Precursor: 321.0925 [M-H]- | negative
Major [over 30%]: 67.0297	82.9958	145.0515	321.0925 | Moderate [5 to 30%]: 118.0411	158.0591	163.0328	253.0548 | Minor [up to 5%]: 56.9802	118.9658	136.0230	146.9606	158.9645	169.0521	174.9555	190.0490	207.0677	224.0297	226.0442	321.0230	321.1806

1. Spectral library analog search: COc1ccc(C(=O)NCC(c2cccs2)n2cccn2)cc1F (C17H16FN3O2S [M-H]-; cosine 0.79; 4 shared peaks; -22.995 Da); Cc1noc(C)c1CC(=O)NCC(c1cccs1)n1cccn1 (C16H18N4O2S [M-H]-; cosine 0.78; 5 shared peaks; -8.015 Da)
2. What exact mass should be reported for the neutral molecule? 322.1001
3. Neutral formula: C16H14N6S
4. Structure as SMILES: c1cnc2ncnc(NCC(c3ccsc3)n3cccn3)c2c1
5. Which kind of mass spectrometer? Orbitrap ID-X
6. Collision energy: stepped or merged NCE 20/30/60
